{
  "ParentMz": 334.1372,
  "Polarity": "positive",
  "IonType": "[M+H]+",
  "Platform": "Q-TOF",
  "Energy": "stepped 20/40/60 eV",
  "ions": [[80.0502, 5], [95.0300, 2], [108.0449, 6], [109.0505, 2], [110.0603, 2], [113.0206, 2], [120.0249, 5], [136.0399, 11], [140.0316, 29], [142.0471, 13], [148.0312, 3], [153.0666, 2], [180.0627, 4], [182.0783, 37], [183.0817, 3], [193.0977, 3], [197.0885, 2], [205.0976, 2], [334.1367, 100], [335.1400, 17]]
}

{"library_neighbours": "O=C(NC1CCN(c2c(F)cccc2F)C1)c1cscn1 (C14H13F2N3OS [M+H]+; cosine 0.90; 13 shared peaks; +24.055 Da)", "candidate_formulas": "C17H17F2N3O2 (+3.1 ppm), C9H25Cl2N7S (+9.0 ppm), C11H22ClF2N3O4 (+9.7 ppm); 52 CHNOPSFCl formulas within 10 ppm", "formula": "C17H17F2N3O2", "smiles": "Cn1ccc(C(=O)NC2CCN(c3c(F)cccc3F)C2)cc1=O", "name": "N-[1-(2,6-difluorophenyl)pyrrolidin-3-yl]-1-methyl-2-oxo-1,2-dihydropyridine-4-carboxamide"}
